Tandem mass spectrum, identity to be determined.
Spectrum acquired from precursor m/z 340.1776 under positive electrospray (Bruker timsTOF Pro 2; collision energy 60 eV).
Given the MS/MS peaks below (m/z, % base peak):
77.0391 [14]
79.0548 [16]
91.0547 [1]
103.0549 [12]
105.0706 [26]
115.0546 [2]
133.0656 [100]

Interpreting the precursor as [M+H]+ gives M = 340.1776 - 1.0073, i.e. 339.1703 Da.
33 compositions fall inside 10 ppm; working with C18H21N5O2 (+2.4 ppm; RDBE 11).
Explained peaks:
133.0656 C9H9O+, loss of C9H13N5O
105.0706 C8H9+, loss of C10H13N5O2
103.0549 C8H7+, loss of C10H15N5O2
79.0548 C6H7+, loss of C12H15N5O2
77.0391 C6H5+, loss of C12H17N5O2; phenyl
Explained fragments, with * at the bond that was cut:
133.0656 *Cc1ccc2c(c1)CCO2
Top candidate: 3-{4-[(2,3-dihydro-1-benzofuran-5-yl)methyl]piperazine-1-carbonyl}pyrazin-2-amine, C18H21N5O2, SMILES O1CCc2cc(CN3CCN(C(=O)c4nccnc4N)CC3)ccc21
